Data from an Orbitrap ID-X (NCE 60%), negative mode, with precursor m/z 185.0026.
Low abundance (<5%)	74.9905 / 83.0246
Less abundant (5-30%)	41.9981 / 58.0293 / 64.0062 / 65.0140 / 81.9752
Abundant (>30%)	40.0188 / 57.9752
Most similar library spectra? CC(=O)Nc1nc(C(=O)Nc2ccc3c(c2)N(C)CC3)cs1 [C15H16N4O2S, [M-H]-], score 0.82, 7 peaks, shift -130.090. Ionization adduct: [M-H]-. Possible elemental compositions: C6H6N2O3S (-0.2 ppm), C4H8F2N2S2 (+1.0 ppm), C5H8ClFO4 (+1.9 ppm), C4H8FO5P (+2.9 ppm), C9H2F4 (+3.3 ppm). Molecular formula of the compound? C6H6N2O3S. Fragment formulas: 81.9752 C3NS-; 58.0293 C2H4NO-; 41.9981 CNO-; 40.0188 C2H2N-. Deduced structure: CC(=O)Nc1nc(C(=O)O)cs1.
